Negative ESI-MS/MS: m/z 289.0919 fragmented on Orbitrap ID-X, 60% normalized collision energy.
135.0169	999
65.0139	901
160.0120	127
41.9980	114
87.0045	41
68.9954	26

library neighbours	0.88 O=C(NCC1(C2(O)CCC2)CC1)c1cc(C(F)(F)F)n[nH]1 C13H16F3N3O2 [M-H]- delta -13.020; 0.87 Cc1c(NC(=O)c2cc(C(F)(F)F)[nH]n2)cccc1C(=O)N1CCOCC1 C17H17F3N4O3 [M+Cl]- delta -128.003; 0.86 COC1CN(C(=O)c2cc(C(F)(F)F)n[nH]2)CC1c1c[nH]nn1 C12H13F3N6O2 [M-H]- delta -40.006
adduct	[M-H]-
candidate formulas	C11H13F3N4O2 (+0.4 ppm), C9H10N10O2 (+1.2 ppm), C11H21F3OS2 (+2.0 ppm), C12H18O8 (-3.4 ppm), C14H12F2N4O (+4.3 ppm); 18 CHNOPSFCl formulas within 5 ppm
formula	C11H13F3N4O2
smiles	NC(=O)C1CCCN(C(=O)c2cc(C(F)(F)F)[nH]n2)C1
